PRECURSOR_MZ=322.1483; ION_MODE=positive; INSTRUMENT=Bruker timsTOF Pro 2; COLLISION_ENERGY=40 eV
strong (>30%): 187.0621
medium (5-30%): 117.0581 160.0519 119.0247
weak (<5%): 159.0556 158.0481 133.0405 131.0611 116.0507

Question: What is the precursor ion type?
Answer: [M+H]+
Question: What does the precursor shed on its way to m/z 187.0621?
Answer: C6H11F2N
Question: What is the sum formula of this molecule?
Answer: C15H17F2N5O
Question: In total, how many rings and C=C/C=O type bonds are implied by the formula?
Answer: 9
Question: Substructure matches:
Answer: urea; pyridine; piperidine; pyrazole
Question: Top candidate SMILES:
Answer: CC1CN(C(=O)Nc2ccc(-n3cccn3)nc2)CCC1(F)F
